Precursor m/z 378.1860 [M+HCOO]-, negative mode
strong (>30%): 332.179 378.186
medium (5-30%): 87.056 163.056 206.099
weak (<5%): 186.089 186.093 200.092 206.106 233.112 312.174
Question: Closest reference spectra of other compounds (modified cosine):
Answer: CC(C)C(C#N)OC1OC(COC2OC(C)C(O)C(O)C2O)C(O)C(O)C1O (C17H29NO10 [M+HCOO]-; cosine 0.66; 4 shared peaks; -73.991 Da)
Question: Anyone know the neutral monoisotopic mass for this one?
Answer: 333.1864
Question: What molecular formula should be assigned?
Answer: C15H25F2N3O3
Question: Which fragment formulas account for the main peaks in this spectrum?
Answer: 332.179 C15H24F2N3O3-, 206.099 C12H13FNO-, 87.056 C3H7N2O-
Question: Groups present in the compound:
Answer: amide; tertiary amine; morpholine
Question: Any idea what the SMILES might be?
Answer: CN(CC(N)=O)CC1CN(C(=O)C2CCC(F)(F)CC2)CCO1
Question: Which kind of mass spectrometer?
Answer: Bruker timsTOF Pro 2
Question: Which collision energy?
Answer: 20 eV
Question: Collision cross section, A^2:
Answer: 183.8
